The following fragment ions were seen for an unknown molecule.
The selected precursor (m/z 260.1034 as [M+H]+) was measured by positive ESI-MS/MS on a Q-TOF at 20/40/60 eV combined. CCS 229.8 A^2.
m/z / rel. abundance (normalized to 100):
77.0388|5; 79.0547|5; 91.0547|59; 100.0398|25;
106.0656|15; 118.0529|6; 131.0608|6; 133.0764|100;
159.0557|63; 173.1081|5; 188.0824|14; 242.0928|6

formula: C13H13N3O3
smiles: Cc1ccc(-c2noc(C3CCOC(=O)N3)n2)cc1
